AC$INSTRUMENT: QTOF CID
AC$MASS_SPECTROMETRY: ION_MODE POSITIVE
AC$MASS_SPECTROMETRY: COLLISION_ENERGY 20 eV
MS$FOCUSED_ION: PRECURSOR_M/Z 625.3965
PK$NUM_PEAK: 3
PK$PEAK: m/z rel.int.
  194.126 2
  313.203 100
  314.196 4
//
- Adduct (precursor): [2M+H]+
- Suggest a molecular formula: C18H24N4O
- Looking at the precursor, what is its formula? C36H49N8O2+
- Annotate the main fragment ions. 313.203 C18H25N4O+
- Connectivity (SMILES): CCC1CN(C)c2ccccc2CN1C(=O)c1cn(C)nc1C
